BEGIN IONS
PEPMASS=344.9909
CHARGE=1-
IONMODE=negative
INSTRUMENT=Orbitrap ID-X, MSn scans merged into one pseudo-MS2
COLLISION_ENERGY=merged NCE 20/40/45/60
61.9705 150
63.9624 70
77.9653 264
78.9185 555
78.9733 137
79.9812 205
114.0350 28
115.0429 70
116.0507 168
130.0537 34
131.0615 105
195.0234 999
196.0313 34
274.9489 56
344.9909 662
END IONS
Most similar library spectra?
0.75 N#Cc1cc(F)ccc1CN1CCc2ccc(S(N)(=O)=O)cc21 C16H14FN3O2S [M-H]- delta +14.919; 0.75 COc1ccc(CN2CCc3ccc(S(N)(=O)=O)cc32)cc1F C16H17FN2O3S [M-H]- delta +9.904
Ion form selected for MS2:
[M-H]-
Deduce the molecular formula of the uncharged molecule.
C12H15BrN2O3S
Q: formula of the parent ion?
C12H14BrN2O3S-
Major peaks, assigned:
195.0234 C8H7N2O2S-, 78.9185 Br-, 77.9653 NO2S-
Is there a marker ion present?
78.9185 = bromide
Tentative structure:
c1(Br)cc2c(cc1S(N)(=O)=O)N(C(=O)C(C)C)CC2
